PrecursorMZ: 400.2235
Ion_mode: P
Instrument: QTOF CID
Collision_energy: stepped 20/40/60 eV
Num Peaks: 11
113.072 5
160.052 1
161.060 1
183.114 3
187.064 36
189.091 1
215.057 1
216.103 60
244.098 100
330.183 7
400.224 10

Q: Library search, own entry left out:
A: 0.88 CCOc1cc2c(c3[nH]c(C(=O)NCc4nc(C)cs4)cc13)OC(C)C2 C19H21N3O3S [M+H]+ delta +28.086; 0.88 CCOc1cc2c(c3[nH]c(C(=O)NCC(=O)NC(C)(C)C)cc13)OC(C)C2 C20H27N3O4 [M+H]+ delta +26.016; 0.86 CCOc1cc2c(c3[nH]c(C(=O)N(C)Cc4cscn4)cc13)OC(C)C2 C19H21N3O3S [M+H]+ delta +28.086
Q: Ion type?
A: [M+H]+
Q: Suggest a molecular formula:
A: C22H29N3O4
Q: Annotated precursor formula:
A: C22H30N3O4+
Q: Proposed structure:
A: CCOc1cc2c(c3[nH]c(C(=O)N4CCN(C(=O)C(C)C)CC4)cc13)OC(C)C2
